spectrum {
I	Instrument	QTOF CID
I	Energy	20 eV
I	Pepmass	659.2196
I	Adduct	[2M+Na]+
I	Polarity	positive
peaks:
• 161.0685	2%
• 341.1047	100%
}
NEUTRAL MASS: 318.1150
FORMULA: C15H18N4O2S
SMILES: c1cc(C)nc(NC(=O)NCc2nc(C3CC3)cs2)c1OC
NAME: 3-[(4-cyclopropyl-1,3-thiazol-2-yl)methyl]-1-(3-methoxy-6-methylpyridin-2-yl)urea
